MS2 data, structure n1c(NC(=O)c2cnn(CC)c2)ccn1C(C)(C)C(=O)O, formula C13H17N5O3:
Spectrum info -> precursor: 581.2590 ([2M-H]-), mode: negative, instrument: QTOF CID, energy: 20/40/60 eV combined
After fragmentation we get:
138.067 (29, C6H8N3O-), 204.089 (5, C9H10N5O-), 290.126 (100, C13H16N5O3-)
Ion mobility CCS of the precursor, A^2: 232.6
